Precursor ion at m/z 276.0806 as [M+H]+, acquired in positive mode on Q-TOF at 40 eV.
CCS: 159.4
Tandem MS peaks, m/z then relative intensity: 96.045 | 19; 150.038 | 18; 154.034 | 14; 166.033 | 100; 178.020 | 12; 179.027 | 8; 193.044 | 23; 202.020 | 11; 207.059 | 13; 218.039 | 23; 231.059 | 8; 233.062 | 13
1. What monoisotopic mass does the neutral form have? 275.0728
2. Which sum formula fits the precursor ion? C13H14N3O2S+
3. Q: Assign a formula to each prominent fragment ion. 218.039 C10H8N3OS+, 193.044 C9H9N2OS+, 179.027 C8H7N2OS+, 178.020 C8H6N2OS+, 96.045 C5H6NO+
4. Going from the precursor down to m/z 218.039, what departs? C3H6O
5. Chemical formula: C13H13N3O2S
6. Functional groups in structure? thiophene; pyrimidine
7. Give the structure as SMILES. CCc1cc2c(=O)[nH]c(Cc3cc(C)on3)nc2s1
